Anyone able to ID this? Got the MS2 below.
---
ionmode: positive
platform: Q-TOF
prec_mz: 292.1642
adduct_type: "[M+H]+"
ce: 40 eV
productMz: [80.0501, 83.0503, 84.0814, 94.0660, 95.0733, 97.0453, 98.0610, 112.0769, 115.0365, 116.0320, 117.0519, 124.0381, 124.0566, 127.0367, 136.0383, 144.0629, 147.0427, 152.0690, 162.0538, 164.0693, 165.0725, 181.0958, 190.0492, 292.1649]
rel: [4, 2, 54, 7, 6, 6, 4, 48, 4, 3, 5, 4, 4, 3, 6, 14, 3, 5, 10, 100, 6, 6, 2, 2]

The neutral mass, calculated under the [M+H]+ assumption, is 292.1642 - 1.0073 = 291.1569 Da.
15 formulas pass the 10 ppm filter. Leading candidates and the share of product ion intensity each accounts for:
C13H20F3N3O +3.7 ppm, 98%
C11H17N9O +4.5 ppm, 89%
C10H21N5O5 +9.1 ppm, 83%
The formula C13H20F3N3O best accounts for the observed fragments, at +3.7 ppm and RDBE 4.
Observed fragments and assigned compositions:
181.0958 C7H12F3N2+, loss of C6H9NO
164.0693 C7H9F3N+, loss of C6H12N2O
162.0538 C7H7F3N+, loss of C6H14N2O
112.0769 C6H10NO+, loss of C7H11F3N2
84.0814 C5H10N+, loss of C8H11F3N2O; tetrahydropyridinium (piperidine type)
Observed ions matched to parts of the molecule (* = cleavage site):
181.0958 *NCC12CNCC1(C(F)(F)F)C2
164.0693 *CC12CNCC1(C(F)(F)F)C2
162.0538 *CC12CNCC1(C(F)(F)F)C2
112.0769 *C(=O)C1CC(NC)C1
So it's CNC1CC(C(=O)NCC23CNCC2(C(F)(F)F)C3)C1, which fits C13H20F3N3O.
Configuration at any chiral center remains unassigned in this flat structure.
